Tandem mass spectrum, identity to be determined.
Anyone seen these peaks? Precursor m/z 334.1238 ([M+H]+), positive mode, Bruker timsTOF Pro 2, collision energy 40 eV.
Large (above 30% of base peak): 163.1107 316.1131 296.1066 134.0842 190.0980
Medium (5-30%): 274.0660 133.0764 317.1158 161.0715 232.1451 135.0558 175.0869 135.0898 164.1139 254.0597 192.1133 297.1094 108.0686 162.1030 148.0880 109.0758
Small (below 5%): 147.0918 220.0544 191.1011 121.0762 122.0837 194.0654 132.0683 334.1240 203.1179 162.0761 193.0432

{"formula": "C13H20FN3O4S", "smiles": "Cc1nc(C2CCCN(S(=O)(=O)CCCF)C2)[nH]c1C(=O)O"}
